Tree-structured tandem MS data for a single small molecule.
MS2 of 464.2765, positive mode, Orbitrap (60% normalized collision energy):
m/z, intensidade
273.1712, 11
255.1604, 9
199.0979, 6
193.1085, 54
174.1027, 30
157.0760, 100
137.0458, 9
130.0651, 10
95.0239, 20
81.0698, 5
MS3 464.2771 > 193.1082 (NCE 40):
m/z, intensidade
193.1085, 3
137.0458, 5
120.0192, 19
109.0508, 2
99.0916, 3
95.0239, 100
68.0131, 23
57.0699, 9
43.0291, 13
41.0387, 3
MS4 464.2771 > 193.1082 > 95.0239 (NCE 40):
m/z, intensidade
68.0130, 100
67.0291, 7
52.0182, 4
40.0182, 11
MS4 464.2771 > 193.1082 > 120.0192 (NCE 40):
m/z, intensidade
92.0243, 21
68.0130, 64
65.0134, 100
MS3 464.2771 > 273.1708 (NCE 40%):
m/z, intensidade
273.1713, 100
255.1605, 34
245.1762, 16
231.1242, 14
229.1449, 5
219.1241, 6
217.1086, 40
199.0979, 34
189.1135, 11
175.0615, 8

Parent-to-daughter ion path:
C25H34N7O2+ -(C16H21N3O)-> C9H13N4O+
C25H34N7O2+ -(C10H13N3O)-> C15H21N4O+
Adduct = [M+H]+
Formula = C25H33N7O2
Class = Organoheterocyclic compounds > Azoles > Imidazoles
Smiles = CCCCNc1ncc(C(=O)NCc2ccc(-n3ccnc3)cc2)c(NC2CCC(O)CC2)n1
